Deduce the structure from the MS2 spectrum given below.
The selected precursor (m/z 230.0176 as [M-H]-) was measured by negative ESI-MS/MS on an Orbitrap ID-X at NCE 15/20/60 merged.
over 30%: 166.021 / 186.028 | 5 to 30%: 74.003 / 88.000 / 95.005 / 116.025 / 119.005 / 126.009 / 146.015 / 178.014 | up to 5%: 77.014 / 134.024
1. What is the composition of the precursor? C8H3F3N3O2-
2. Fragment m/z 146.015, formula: C7HFN3-
3. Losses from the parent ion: CO2 (carbon dioxide) to 186.028
4. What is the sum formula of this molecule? C8H4F3N3O2
5. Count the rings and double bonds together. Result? 7
6. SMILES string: O=C(O)c1nnc2c(C(F)(F)F)cccn12
